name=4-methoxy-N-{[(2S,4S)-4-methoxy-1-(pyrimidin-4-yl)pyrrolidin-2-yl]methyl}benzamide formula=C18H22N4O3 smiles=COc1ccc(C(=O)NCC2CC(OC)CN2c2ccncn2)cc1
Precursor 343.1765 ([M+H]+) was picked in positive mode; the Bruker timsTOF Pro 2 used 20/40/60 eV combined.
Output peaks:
major, > 30 %: 135.044 [C8H7O2+] / 343.177 [C18H23N4O3+]
moderate, 5–30 %: 77.039 [C6H5+] / 92.026 [C4H2N3+] / 107.050 [C7H7O+] / 160.087 [C9H10N3+] / 192.113 [C10H14N3O+]
minor, ≤ 5 %: 120.056 [C6H6N3+] / 137.059 [C8H9O2+] / 152.082 [C7H10N3O+]
